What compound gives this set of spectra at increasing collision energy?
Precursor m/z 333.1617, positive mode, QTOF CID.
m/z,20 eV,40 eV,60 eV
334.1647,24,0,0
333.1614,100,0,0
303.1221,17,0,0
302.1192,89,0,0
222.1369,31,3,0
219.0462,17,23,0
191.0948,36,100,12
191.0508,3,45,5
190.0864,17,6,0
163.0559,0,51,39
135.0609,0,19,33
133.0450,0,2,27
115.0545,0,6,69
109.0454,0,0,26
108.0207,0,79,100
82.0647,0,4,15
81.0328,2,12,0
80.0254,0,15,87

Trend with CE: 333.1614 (C18H22FN2O3+) dominant early, 108.0207 (C6H4O2+) dominant late.
1. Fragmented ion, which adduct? [M+H]+
2. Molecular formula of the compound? C18H21FN2O3
3. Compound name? 1-{5-[(4-fluorophenoxy)methyl]furan-2-carbonyl}-N-methylpiperidin-3-amine
4. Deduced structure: Fc1ccc(OCc2ccc(C(=O)N3CCCC(NC)C3)o2)cc1
